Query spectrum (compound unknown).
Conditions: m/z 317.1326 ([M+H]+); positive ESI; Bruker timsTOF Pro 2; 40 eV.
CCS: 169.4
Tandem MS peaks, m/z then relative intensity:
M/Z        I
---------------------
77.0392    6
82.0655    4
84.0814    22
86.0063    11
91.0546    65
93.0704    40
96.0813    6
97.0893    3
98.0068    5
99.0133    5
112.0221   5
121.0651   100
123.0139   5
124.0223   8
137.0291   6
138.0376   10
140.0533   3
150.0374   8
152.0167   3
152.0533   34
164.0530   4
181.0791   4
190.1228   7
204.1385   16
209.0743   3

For [M+H]+ the neutral molecule weighs 317.1326 - 1.0073 = 316.1253.
Mass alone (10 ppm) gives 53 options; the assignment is C17H20N2O2S, error +2.5 ppm, RDBE 9.
Fragment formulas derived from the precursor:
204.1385 C13H18NO+, loss of C4H3NOS
152.0533 C8H10NS+, loss of C9H11NO2
138.0376 C7H8NS+, loss of C10H13NO2
124.0223 C6H6NS+, loss of C11H15NO2
121.0651 C8H9O+, loss of C9H12N2OS
93.0704 C7H9+, loss of C10H12N2O2S
91.0546 C7H7+, loss of C10H14N2O2S
86.0063 C3H4NS+, loss of C14H17NO2
84.0814 C5H10N+, loss of C12H11NO2S; tetrahydropyridinium (piperidine type)
Proposed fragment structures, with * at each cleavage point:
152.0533 *CCCCC(*)c1nccs1
138.0376 *CCCC(*)c1nccs1
124.0223 *CCC(*)c1nccs1
121.0651 *COc1ccc(C)cc1
Note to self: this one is Cc1ccc(OCC(=O)N2CCCCC2c2nccs2)cc1, C17H20N2O2S.
